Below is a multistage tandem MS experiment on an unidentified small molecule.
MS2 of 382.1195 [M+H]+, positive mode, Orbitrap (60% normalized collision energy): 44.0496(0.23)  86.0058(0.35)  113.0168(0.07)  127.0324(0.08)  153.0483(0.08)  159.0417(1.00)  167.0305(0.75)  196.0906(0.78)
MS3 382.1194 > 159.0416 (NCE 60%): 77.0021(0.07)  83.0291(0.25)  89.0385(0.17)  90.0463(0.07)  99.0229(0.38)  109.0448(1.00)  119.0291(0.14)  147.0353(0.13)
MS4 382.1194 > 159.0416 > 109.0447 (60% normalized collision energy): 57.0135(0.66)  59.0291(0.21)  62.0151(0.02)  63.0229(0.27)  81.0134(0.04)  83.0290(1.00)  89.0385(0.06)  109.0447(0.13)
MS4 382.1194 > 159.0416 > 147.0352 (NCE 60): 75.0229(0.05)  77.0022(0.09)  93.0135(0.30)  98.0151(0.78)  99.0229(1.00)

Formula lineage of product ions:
C18H19F3N3OS+ -(C10H13N3OS)-> C8H6F3+ -(CF2)-> C7H6F+
FORMULA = C18H18F3N3OS
SMILES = O=C(Cc1ccc(C(F)(F)F)cc1)N1CC2CN(c3nccs3)CC2C1
NAME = 1-[5-(1,3-thiazol-2-yl)-octahydropyrrolo[3,4-c]pyrrol-2-yl]-2-[4-(trifluoromethyl)phenyl]ethan-1-one
